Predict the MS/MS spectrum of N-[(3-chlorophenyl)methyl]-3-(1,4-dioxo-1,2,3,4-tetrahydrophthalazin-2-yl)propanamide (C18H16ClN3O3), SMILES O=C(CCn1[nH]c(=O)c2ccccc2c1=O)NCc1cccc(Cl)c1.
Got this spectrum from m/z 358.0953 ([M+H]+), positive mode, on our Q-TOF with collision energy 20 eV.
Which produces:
142.0422;2 = C7H9ClN+
163.0507;10 = C8H7N2O2+
175.0507;10 = C9H7N2O2+
196.0525;6 = C10H11ClNO+
217.0614;100 = C11H9N2O3+
358.0945;7 = C18H17ClN3O3+
